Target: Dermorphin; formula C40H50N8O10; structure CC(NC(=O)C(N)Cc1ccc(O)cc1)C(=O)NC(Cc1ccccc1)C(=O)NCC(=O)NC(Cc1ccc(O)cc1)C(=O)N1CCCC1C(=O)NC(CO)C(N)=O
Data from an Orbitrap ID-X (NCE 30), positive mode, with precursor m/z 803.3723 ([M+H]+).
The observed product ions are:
- intense: 70.065 [C4H8N+], 136.075 [C8H10NO+], 202.119 [C8H16N3O3+]
- moderate: 120.080 [C8H10N+], 185.092 [C8H13N2O3+], 207.113 [C11H15N2O2+], 235.108 [C12H15N2O3+], 276.135 [C14H18N3O3+]
